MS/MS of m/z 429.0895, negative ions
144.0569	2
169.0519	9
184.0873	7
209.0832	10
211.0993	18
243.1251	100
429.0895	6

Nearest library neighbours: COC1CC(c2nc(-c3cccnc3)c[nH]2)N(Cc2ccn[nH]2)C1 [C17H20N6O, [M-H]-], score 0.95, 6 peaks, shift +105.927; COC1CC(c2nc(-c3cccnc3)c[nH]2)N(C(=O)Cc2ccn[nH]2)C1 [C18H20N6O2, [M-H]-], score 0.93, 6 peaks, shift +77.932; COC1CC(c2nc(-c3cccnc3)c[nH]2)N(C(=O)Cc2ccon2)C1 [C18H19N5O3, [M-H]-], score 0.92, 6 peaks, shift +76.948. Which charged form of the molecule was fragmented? [M-H]-. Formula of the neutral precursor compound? C21H20Cl2N4O2. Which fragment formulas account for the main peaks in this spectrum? 243.1251 C13H15N4O-, 211.0993 C12H11N4-, 209.0832 C12H9N4-, 184.0873 C11H10N3-, 169.0519 C9H5N4-. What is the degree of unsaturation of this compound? 13. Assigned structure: COC1CC(c2nc(-c3cccnc3)c[nH]2)N(C(=O)Cc2ccc(Cl)cc2Cl)C1. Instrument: Bruker timsTOF Pro 2. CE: 20/40/60 eV combined. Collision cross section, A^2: 200.4.
